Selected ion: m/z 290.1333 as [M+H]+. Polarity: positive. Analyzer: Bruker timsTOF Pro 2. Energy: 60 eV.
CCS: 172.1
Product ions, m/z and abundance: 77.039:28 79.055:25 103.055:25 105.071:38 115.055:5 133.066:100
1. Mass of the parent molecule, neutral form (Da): 289.1249
2. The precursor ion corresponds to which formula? C15H20N3OS+
3. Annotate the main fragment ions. 133.066 C9H9O+; 115.055 C9H7+; 105.071 C8H9+; 103.055 C8H7+; 79.055 C6H7+; 77.039 C6H5+
4. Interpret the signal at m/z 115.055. C9H7+
5. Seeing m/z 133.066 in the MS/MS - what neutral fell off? C6H11N3S
6. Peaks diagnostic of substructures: 77.039 = phenyl
7. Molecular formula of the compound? C15H19N3OS
8. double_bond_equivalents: 8
9. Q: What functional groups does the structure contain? aniline nitrogen, benzene ring
10. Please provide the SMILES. CCCCc1nnc(NCc2ccc3c(c2)CCO3)s1
11. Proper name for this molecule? 5-butyl-N-[(2,3-dihydro-1-benzofuran-5-yl)methyl]-1,3,4-thiadiazol-2-amine
